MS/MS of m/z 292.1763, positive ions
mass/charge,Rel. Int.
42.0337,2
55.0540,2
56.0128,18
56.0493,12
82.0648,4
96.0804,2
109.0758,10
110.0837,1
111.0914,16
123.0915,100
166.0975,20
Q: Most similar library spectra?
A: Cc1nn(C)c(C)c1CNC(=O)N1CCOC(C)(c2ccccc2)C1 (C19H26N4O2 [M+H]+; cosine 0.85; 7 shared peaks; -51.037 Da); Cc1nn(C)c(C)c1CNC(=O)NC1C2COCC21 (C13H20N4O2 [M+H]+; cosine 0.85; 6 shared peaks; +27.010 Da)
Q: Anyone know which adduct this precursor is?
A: [M+H]+
Q: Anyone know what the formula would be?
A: C14H21N5O2
Q: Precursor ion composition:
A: C14H22N5O2+
Q: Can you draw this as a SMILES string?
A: CCc1onc(C)c1NC(=O)NCc1c(C)nn(C)c1C
Q: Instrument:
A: Orbitrap ID-X
Q: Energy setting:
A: NCE 60%
